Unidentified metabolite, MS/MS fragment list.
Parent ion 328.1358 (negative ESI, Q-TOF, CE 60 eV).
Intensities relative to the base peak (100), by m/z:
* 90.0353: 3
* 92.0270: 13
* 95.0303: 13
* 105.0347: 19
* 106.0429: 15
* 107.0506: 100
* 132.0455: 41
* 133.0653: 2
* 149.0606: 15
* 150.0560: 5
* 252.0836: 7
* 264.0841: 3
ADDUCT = [M-H]-
FORMULA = C19H20FNO3
SMILES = Cc1ccc(C(=O)NC2(c3ccc(F)cc3)CCOCC2)c(O)c1
